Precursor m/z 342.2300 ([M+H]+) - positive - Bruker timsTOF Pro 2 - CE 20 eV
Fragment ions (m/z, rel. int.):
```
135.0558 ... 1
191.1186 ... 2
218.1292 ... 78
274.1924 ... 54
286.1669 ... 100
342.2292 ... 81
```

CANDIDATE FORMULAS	C13H29F2N5O3 (-3.3 ppm), C19H27N5O (+3.4 ppm), C14H33FN3O3P (-4.8 ppm), C15H33ClFN3O2 (-5.3 ppm), C14H27F4N5 (+7.2 ppm); 17 CHNOPSFCl formulas within 10 ppm
FORMULA	C19H27N5O
FRAGMENTS	286.1669 C15H20N5O+, 274.1924 C16H24N3O+, 218.1292 C12H16N3O+
SMILES	c1ccn(CC2CCCN2C(=O)c2cc(C3CC3)nn2C(C)(C)C)n1
